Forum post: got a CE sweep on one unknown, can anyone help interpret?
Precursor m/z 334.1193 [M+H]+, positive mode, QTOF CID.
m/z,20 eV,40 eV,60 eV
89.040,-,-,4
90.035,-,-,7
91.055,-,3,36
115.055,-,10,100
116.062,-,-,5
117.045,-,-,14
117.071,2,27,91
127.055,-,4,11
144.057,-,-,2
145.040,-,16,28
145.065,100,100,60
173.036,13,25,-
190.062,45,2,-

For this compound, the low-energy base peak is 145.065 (C10H9O+) and the high-energy base peak is 115.055 (C9H7+).
Write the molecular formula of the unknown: C19H15N3O3
Molecular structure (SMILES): CC(NC(=O)c1n[nH]c2ccccc2c1=O)c1cc2ccccc2o1
Proposed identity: N-[(1S)-1-(1-benzofuran-2-yl)ethyl]-4-oxo-1,4-dihydrocinnoline-3-carboxamide
